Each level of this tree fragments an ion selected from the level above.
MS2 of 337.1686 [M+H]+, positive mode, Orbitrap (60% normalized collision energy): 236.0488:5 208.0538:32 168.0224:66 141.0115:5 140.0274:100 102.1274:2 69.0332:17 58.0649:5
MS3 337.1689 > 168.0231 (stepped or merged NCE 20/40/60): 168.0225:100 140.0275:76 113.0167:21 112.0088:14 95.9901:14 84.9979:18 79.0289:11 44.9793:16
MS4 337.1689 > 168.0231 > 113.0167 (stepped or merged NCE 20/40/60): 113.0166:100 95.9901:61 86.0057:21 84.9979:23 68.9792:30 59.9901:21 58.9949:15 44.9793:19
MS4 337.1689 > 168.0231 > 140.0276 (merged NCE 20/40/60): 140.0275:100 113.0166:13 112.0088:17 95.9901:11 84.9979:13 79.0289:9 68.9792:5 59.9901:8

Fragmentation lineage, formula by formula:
C16H25N4O2S+ -(C10H19NO)-> C6H6N3OS+ -(C2HNO)-> C4H5N2S+
C16H25N4O2S+ -(C10H19NO)-> C6H6N3OS+ -(CO)-> C5H6N3S+
Molecular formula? C16H24N4O2S. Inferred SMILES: CC(C)N(C(=O)CSc1ccc(NC(=O)C2CC2)nn1)C(C)C.
